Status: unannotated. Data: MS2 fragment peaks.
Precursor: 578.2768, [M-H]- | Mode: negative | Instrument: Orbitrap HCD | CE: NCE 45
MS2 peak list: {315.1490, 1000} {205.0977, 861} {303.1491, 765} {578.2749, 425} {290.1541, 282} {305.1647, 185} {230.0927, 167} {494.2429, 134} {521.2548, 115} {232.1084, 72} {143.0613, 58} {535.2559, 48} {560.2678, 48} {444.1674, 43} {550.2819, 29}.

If [M-H]- is correct, the neutral compound is 578.2768 + 1.0073 = 579.2841 Da.
Against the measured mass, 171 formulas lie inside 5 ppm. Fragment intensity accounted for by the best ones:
C29H38ClN9O2 +0.7 ppm, 100%
C34H37N5O4 -0.8 ppm, 100%
C28H38N9O3P +1.0 ppm, 100%
Result: C34H37N5O4 (-0.8 ppm, RDBE 19). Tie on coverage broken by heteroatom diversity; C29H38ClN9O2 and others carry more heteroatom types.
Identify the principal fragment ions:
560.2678 C34H34N5O3-, loss of water (H2O)
521.2548 C32H33N4O3-, loss of C2H3NO
230.0927 C12H12N3O2-, loss of C22H24N2O2
205.0977 C11H13N2O2-, loss of C23H23N3O2
143.0613 C9H7N2-, loss of C25H29N3O4
Assigned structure Cc1c(NC(=O)c2ccc(C(C)(C)C)cc2)cccc1-c1cn(C)c(=O)c(Nc2ccc(C(=O)N3CCOCC3)cc2)n1; molecular formula C34H37N5O4.
